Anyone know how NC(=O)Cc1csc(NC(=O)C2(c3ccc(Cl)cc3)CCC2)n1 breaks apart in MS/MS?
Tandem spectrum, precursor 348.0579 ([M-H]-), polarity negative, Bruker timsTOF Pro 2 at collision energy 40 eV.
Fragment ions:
125.0168=2%; 129.0714=7%; 150.9962=17%;
165.0478=27%; 205.0182=63%; 222.0148=12%;
233.0493=100%; 234.9994=2%; 243.0316=11%;
250.0089=10%; 277.0227=30%; 305.0537=52%
Collision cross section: 186.0
